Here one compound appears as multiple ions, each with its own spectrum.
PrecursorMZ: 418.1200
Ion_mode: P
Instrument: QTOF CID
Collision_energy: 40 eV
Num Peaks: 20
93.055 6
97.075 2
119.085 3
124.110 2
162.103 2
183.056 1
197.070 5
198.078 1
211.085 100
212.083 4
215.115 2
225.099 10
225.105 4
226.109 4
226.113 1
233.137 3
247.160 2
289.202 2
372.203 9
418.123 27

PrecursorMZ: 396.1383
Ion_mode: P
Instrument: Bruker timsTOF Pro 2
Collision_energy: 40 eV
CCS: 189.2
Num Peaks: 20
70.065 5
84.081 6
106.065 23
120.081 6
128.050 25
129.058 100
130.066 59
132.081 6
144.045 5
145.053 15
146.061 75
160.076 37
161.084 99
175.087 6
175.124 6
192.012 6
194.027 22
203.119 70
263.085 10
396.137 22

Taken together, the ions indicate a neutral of 395.1308 from 418.1200 as [M+Na]+; 395.1310 from 396.1383 as [M+H]+.
{"formula": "C21H21N3O3S", "fragments": "from the [M+H]+ precursor, 203.119 C12H15N2O+, 161.084 C10H11NO+, 146.061 C9H8NO+, 130.066 C9H8N+, 129.058 C9H7N+", "smiles": "c1(S(=O)(=O)N(CC)C2CCN(c3ccccc3)C2=O)cccc2cnccc12"}
